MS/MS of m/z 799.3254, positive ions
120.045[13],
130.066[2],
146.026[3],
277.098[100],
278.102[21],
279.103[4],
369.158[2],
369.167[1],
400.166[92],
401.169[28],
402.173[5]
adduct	[2M+H]+
formula	C24H21N3O3
fragments	400.166 C24H22N3O3+; 277.098 C17H13N2O2+; 120.045 C7H6NO+
smiles	COc1ccccc1NC(=O)c1ccc(NC(=O)Cc2c[nH]c3ccccc23)cc1
name	4-[2-(1H-indol-3-yl)acetamido]-N-(2-methoxyphenyl)benzamide
instrument	Bruker timsTOF Pro 2
collision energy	20/40/60 eV combined
ccs	282.4
